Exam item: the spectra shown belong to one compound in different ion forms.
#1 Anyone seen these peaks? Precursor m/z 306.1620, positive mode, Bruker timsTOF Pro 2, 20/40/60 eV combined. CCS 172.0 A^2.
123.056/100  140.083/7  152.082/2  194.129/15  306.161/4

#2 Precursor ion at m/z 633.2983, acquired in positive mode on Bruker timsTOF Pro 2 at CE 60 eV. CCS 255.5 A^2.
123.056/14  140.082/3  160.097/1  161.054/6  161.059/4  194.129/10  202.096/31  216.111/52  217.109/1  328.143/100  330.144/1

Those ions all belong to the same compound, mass 305.1547 from 306.1620 as [M+H]+, 305.1545 from 633.2983 as [2M+Na]+.
Q: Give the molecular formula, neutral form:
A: C16H20FN3O2
Q: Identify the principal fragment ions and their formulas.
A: from the [2M+Na]+ precursor, 328.143 C16H20FN3NaO2+, 216.111 C10H15N3NaO+, 123.056 C6H7N2O+
Q: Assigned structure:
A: CCC(CNC(=O)c1cc(C)n(C)n1)Oc1ccccc1F
